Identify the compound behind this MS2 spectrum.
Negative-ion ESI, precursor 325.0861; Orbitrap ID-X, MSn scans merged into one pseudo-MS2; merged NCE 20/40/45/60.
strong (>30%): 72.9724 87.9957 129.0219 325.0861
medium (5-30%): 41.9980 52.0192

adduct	[M-H]-
precursor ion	C17H14ClN4O-
fragments	129.0219 C5H6ClN2-; 41.9980 CNO-
formula	C17H15ClN4O
rdbe	12
groups	amide, benzene ring, pyrazole, aryl chloride
smiles	Cc1nn(C)c(C(=O)NN=Cc2cccc3ccccc23)c1Cl
name	4-chloro-1,3-dimethyl-N'-(1-naphthylmethylene)-1H-pyrazole-5-carbohydrazide
